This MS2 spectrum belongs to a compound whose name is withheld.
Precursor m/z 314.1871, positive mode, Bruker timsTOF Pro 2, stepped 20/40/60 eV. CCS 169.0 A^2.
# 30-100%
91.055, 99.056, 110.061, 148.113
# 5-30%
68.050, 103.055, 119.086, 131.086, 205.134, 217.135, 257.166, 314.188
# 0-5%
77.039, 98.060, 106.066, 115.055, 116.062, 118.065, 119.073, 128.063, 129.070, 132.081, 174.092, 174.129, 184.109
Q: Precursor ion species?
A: [M+H]+
Q: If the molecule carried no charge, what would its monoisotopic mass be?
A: 313.1790
Q: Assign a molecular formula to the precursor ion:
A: C18H24N3O2+
Q: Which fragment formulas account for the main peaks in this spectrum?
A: 148.113 C10H14N+; 131.086 C10H11+; 110.061 C6H8NO+; 99.056 C4H7N2O+; 91.055 C7H7+
Q: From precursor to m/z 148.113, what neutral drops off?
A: C8H10N2O2
Q: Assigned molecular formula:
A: C18H23N3O2
Q: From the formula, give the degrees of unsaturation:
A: 9
Q: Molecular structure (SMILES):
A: Cc1noc(C)c1CN(C)C(=O)NCC1(c2ccccc2)CC1
